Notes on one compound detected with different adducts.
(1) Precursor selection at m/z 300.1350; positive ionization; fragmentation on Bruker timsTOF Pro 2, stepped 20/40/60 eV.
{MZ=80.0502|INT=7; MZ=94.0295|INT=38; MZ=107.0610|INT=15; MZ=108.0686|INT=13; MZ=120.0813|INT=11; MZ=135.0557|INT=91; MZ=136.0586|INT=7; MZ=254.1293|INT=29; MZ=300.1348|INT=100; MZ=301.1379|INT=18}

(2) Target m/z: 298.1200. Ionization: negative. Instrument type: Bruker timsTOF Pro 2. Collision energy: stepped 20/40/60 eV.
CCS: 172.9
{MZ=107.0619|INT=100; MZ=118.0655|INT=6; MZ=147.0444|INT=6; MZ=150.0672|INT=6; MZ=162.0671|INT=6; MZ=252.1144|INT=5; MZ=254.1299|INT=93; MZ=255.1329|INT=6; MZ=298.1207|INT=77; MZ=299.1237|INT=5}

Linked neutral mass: 299.1277 from 300.1350 as [M+H]+, 299.1273 from 298.1200 as [M-H]-
Q: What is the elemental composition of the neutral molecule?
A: C16H17N3O3
Q: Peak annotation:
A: from the [M-H]- precursor, 254.1299 C15H16N3O-, 162.0671 C8H8N3O-, 147.0444 C9H7O2-, 118.0655 C8H8N-, 107.0619 C6H7N2-
Q: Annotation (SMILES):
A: Cc1ncc(C(=O)NC(Cc2ccccc2)C(=O)O)c(C)n1
